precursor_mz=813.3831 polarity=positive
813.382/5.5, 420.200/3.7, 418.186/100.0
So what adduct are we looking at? [2M+Na]+
What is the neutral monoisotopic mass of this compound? 395.1957
Neutral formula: C21H25N5O3
MS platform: Bruker timsTOF Pro 2
Collision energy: stepped 20/40/60 eV
CCS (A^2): 279.3
